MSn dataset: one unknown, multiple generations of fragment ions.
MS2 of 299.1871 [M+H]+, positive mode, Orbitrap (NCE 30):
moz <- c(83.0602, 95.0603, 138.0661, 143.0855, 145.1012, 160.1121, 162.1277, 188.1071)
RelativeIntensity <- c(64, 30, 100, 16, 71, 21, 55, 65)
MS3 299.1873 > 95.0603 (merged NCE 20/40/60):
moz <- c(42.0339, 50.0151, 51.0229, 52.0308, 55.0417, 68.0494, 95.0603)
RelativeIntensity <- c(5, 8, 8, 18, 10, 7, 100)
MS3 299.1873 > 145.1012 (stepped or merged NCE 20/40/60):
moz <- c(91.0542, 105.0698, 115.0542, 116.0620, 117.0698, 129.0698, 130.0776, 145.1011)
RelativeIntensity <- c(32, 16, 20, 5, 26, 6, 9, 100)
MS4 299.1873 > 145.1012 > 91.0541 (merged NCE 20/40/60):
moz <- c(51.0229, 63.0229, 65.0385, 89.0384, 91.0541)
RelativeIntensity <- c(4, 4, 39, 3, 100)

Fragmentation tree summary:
C17H23N4O+ -(C12H16N2O)-> C5H7N2+
C17H23N4O+ -(C6H10N4O)-> C11H13+ -(C4H6)-> C7H7+
Formula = C17H22N4O
Smiles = Cn1nccc1CNC(=O)N1CCC(Cc2ccccc2)C1
Name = 3-benzyl-N-[(1-methyl-1H-pyrazol-5-yl)methyl]pyrrolidine-1-carboxamide
